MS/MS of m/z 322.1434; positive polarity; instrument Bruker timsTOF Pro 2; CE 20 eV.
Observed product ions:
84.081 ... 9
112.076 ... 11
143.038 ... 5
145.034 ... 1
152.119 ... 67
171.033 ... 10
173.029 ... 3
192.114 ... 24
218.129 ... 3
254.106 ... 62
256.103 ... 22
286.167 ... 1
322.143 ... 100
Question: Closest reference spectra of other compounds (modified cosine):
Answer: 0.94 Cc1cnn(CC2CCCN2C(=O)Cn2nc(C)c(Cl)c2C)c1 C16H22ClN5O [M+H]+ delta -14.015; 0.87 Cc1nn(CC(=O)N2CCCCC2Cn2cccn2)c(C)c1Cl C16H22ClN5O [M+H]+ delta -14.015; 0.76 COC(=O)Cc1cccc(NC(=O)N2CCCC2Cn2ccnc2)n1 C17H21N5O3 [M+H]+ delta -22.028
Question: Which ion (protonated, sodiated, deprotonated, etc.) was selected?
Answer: [M+H]+
Question: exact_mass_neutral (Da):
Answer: 321.1356
Question: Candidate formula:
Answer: C15H20ClN5O
Question: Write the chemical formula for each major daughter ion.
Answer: 254.106 C12H17ClN3O+, 192.114 C10H14N3O+, 152.119 C8H14N3+
Question: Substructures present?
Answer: amide, pyrrolidine, pyrazole, aryl chloride
Question: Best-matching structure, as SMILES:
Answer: Cc1nn(CC(=O)N2CCCC2Cn2cccn2)c(C)c1Cl
